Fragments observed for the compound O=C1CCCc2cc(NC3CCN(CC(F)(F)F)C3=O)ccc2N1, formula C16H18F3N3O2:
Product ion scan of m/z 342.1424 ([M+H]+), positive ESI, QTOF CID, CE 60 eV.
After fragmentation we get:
S (> 30 %): [121.077,147.092]
M (5–30 %): [132.081,176.095,133.078,130.066,94.065,158.085]
Ion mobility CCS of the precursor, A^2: 182.7
